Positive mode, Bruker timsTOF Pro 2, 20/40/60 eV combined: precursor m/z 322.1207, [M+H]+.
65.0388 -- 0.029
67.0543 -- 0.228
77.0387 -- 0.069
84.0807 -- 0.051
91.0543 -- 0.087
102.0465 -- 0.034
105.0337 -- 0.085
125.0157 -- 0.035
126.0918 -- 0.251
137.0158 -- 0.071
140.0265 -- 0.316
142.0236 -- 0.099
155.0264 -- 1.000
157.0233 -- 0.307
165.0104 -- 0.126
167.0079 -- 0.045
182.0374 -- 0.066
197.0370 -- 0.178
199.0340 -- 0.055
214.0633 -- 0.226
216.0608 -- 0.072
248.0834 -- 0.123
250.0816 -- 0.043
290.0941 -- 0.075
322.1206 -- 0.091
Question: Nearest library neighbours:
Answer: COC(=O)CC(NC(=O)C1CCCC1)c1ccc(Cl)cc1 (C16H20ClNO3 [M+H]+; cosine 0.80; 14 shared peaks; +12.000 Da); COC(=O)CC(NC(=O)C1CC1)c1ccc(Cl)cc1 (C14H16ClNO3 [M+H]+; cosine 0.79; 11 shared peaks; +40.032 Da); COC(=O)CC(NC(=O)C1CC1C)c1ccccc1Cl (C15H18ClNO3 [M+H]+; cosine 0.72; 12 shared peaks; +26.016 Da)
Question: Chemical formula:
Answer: C17H20ClNO3
Question: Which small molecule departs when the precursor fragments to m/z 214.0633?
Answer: C7H8O
Question: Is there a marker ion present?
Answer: 91.0543 = benzyl/tropylium
Question: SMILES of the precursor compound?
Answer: COC(=O)CC(NC(=O)CC1C=CCC1)c1ccccc1Cl
Question: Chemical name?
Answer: methyl 3-(2-chlorophenyl)-3-[2-(cyclopent-2-en-1-yl)acetamido]propanoate
